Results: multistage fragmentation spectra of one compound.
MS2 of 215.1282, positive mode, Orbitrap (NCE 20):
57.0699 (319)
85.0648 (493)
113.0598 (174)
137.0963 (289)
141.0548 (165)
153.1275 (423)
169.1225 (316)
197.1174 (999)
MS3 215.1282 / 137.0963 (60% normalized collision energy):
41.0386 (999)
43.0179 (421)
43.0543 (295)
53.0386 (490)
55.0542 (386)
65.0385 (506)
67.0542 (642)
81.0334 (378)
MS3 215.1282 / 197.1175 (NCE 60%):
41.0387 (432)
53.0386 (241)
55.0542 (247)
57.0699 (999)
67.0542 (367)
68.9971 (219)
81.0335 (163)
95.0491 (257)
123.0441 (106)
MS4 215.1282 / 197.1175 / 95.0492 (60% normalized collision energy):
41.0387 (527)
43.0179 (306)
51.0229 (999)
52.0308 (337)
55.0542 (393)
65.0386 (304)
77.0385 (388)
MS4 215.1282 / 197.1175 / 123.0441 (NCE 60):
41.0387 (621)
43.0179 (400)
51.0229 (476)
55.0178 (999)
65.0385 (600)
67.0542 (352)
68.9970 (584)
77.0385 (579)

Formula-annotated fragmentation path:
C11H19O4+, minus C2H6O3 gives C9H13O+
C11H19O4+, minus H2O gives C11H17O3+, minus C5H10O2 gives C6H7O+
C11H19O4+, minus H2O gives C11H17O3+, minus C4H10O gives C7H7O2+
Precursor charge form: [M+H]+
Molecular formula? C11H18O4
Biosynthetic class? Polyketides; Cyclic polyketides
Identify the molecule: Pestalotin
Connectivity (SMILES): CCCCC(O)C1CC(OC)=CC(=O)O1
Typical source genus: Pestalotiopsis
